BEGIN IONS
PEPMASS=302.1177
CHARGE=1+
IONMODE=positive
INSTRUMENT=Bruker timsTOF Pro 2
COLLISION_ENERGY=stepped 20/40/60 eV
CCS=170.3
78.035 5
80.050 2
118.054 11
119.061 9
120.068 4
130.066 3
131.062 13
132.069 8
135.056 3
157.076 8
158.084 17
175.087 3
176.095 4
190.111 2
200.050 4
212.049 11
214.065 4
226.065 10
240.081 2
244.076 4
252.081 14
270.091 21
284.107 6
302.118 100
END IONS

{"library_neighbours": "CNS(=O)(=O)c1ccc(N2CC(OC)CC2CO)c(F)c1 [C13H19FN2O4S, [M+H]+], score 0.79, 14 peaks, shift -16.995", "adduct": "[M+H]+", "neutral_mass": "301.1096", "formula": "C12H19N3O4S", "fragments": "270.091 C11H16N3O3S+; 252.081 C11H14N3O2S+; 158.084 C10H10N2+", "smiles": "OCC1CC(OC)CN1c1ccc(S(=O)(=O)NC)cn1", "name": "6-[(2S,4R)-2-(hydroxymethyl)-4-methoxypyrrolidin-1-yl]-N-methylpyridine-3-sulfonamide"}
